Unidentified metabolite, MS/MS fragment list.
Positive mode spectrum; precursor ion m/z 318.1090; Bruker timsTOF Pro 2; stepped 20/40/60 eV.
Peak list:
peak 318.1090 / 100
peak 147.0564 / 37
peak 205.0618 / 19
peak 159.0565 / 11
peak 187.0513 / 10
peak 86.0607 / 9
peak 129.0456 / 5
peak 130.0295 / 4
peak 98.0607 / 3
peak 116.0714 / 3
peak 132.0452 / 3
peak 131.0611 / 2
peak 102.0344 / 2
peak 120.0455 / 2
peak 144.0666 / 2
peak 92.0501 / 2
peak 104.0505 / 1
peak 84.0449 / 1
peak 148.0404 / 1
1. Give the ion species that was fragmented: [M+H]+
2. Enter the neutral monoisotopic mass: 317.1012
3. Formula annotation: C15H15N3O5
4. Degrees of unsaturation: 10
5. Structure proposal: O=C(O)C1COCCN1C(=O)Cn1cnc2ccccc2c1=O
